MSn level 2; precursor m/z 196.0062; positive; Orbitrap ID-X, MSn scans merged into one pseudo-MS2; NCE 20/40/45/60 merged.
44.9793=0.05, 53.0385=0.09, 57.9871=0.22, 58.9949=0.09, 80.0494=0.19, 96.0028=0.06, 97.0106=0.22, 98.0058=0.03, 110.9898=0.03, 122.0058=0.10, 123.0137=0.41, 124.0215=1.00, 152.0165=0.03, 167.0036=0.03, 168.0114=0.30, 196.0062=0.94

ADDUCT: [M+H]+
FORMULA: C8H5NO3S
SMILES: c1(-c2ccoc2)ncc(C(=O)O)s1
